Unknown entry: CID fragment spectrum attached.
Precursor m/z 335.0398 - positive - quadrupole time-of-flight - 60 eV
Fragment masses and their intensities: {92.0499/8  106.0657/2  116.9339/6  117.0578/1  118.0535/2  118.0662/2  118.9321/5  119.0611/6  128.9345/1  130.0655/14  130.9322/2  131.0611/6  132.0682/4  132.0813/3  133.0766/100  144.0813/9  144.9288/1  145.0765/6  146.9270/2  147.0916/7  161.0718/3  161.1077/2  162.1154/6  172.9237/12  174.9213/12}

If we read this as [M+H]+, the neutral should be 335.0398 - 1.0073 = 334.0325 Da.
Elemental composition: C15H15BrN2O2, +2.5 ppm, RDBE 9.
Fragment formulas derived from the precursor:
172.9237 C5H2BrO2+, loss of C10H14N2
162.1154 C10H14N2+, loss of C5H2BrO2
147.0916 C9H11N2+, loss of C6H5BrO2
145.0765 C9H9N2+, loss of C6H7BrO2
144.0813 C10H10N+, loss of C5H6BrNO2
133.0766 C8H9N2+, loss of C7H7BrO2
130.0655 C9H8N+, loss of C6H8BrNO2
116.9339 C3H2Br+, loss of C12H14N2O2
92.0499 C6H6N+, loss of C9H10BrNO2
Confirmed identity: 1-(3-bromofuran-2-carbonyl)-5-methyl-2,3,4,5-tetrahydro-1H-1,5-benzodiazepine, C15H15BrN2O2, N1(C)CCCN(C(=O)c2occc2Br)c2ccccc21
